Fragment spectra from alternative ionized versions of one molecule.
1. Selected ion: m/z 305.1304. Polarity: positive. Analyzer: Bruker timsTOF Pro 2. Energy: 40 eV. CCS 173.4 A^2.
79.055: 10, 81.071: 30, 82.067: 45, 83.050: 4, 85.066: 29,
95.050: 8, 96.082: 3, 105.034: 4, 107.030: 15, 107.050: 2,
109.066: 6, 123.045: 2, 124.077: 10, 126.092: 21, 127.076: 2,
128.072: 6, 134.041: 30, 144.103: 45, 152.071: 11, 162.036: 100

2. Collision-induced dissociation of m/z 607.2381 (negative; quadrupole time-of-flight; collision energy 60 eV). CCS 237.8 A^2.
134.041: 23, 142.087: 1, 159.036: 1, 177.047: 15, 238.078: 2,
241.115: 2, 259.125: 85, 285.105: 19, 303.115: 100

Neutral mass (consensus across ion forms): 304.1231 from 305.1304 as [M+H]+, 304.1227 from 607.2381 as [2M-H]-
formula	C16H17FN2O3
fragments	from the [2M-H]- precursor, 303.115 C16H16FN2O3-; 285.105 C16H14FN2O2-; 259.125 C15H16FN2O-; 177.047 C9H6FN2O-; 134.041 C8H5FN-
smiles	O=C(O)CC1CCN(C(=O)c2cc3c(F)cccc3[nH]2)CC1
name	2-[1-(4-fluoro-1H-indole-2-carbonyl)piperidin-4-yl]acetic acid
